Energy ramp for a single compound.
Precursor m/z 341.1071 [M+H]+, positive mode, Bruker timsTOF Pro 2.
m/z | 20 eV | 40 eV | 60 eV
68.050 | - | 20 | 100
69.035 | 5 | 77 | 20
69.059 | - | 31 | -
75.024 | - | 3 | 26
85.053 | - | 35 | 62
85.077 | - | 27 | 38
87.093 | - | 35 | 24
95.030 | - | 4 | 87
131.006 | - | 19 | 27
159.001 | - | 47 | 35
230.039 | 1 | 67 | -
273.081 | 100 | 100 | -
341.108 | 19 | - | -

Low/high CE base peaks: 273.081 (C12H15ClFN2O2+) / 68.050 (C4H6N+).
Q: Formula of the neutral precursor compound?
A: C16H18ClFN2O3
Q: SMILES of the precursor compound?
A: O(CC(=O)N1CCN(C(=O)C2CC2)CC1)c1cccc(Cl)c1F
